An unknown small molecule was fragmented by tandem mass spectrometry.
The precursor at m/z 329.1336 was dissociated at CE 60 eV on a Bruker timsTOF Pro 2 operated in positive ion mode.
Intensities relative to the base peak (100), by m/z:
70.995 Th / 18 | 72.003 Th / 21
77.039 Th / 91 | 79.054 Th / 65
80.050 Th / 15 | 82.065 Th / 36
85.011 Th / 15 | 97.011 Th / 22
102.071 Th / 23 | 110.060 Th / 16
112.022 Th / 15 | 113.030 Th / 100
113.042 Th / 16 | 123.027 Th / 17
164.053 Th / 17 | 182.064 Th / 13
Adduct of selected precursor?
[M+H]+
Which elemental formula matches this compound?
C15H21FN2O3S
Library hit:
3-(fluoromethyl)-1-[2-methyl-4-(2-methylpropyl)-1,3-thiazole-5-carbonyl]pyrrolidine-3-carboxylic acid
Annotated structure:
Cc1nc(CC(C)C)c(C(=O)N2CCC(CF)(C(=O)O)C2)s1
